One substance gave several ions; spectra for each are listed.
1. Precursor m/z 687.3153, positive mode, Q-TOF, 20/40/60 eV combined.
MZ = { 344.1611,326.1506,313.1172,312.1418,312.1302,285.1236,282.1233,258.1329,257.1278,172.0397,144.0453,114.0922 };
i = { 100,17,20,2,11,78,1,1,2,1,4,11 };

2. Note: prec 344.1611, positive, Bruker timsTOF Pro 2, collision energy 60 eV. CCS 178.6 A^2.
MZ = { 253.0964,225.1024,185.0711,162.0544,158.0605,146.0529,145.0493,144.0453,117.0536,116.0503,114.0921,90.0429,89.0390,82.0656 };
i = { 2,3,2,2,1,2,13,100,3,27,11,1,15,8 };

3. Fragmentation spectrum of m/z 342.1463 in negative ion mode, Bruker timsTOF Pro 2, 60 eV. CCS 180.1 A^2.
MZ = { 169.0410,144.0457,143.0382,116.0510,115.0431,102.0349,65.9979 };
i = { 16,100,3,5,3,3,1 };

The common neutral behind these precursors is 343.1540 from 687.3153 as [2M+H]+, 343.1538 from 344.1611 as [M+H]+, 343.1536 from 342.1463 as [M-H]-.
Question: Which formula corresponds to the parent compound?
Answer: C18H21N3O4
Question: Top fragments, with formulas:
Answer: from the [M+H]+ precursor, 144.0453 C9H6NO+, 116.0503 C8H6N+, 114.0921 C6H12NO+, 89.0390 C7H5+, 82.0656 C5H8N+
Question: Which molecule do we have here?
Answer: 2-(methoxymethyl)-N-methyl-1-(4-oxo-1,4-dihydroquinoline-2-carbonyl)pyrrolidine-2-carboxamide
Question: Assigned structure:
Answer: CNC(=O)C1(COC)CCCN1C(=O)c1cc(=O)c2ccccc2[nH]1
